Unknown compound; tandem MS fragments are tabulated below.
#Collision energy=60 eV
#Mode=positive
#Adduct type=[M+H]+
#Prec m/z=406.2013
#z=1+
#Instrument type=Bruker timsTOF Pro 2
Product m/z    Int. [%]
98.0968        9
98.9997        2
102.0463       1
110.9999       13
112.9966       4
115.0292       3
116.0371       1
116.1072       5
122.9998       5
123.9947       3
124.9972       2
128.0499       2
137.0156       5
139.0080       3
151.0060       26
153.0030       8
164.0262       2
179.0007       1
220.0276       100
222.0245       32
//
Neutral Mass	405.1932
Precursor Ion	C20H29ClN5O2+
Fragments	220.0276 C10H7ClN3O+, 110.9999 C6H4Cl+, 98.0968 C6H12N+
Formula	C20H28ClN5O2
Rdbe	9
Groups	amide, tertiary amine, benzene ring, morpholine, aryl chloride
Name	2-(3-chlorophenyl)-N-[2-(2,6-dimethylmorpholin-4-yl)-2-methylpropyl]-5-methyl-2H-1,2,3-triazole-4-carboxamide
Smiles	Cc1nn(-c2cccc(Cl)c2)nc1C(=O)NCC(C)(C)N1CC(C)OC(C)C1
